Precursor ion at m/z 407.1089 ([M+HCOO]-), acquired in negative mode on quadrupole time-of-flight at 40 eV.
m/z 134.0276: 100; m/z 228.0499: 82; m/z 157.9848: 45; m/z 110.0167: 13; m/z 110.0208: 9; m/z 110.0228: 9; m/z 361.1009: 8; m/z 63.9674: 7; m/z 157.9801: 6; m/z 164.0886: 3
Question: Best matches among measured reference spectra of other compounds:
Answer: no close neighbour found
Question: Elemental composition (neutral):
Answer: C18H19FN2O3S
Question: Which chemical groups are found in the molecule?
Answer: amide; sulfonamide; benzene ring; pyrrolidine; aryl fluoride
Question: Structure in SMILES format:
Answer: c1(S(=O)(=O)N2CCCC2)cc(C(=O)NCc2ccccc2)ccc1F
